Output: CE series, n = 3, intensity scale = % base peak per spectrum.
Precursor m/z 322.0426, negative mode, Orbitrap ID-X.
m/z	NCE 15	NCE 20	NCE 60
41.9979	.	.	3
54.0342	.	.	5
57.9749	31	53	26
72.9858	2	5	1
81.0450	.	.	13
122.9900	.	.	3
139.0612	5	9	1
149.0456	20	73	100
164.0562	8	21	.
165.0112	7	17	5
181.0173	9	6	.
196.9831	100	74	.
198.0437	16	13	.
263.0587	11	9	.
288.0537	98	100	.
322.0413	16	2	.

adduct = [M-H]-
fragments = 57.9749 CNS-
formula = C12H13N5O2S2
smiles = Cn1nccc1C(=O)NC(=S)NNC(=O)Cc1cccs1
